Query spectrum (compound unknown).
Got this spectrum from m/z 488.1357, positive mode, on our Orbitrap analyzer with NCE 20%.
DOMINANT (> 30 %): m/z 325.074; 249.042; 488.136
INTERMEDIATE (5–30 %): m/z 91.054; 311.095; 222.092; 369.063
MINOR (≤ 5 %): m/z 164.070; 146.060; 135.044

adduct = [M+H]+
formula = C27H22ClN3O4
smiles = Cn1nc(C(=O)N(Cc2ccccc2)Cc2ccc(C(=O)O)cc2)c2c1-c1cc(Cl)ccc1OC2
name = Nidufexor
